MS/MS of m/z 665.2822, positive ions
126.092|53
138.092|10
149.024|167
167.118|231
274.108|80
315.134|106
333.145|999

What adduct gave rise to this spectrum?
[2M+H]+
What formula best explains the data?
C17H20N2O5
Give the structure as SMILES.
CNC(=O)C12CCOCC1CN(C(=O)c1cccc(C(=O)O)c1)C2
So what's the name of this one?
3-[(3aR,7aR)-7a-(methylcarbamoyl)-octahydropyrano[3,4-c]pyrrole-2-carbonyl]benzoic acid
Instrument:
Bruker timsTOF Pro 2
Energy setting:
stepped 20/40/60 eV
Collision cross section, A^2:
255.8
